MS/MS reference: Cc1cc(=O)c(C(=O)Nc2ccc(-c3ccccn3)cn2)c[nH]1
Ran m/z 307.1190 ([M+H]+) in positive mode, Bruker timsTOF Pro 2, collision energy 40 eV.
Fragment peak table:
172.087 999 C10H10N3+
136.040 627 C7H6NO2+
155.061 211 C10H7N2+
92.050 63 C6H6N+
261.114 58 C16H13N4+
289.109 52 C17H13N4O+
80.050 43 C5H6N+
108.045 43 C6H6NO+
CCS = 170.8
